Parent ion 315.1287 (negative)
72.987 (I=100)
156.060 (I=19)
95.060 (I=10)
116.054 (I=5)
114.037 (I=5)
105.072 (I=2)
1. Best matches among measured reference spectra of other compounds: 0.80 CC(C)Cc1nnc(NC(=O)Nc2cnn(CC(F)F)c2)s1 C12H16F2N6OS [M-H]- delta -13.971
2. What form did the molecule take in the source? [M-H]-
3. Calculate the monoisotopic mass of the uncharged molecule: 316.1358
4. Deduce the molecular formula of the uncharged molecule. C16H20N4OS
5. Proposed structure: CC(C)Cc1nnc(NC(=O)NC2Cc3ccccc3C2)s1
6. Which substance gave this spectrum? 1-(2,3-dihydro-1H-inden-2-yl)-3-[5-(2-methylpropyl)-1,3,4-thiadiazol-2-yl]urea
7. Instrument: Bruker timsTOF Pro 2
8. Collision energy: 60 eV
9. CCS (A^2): 187.4
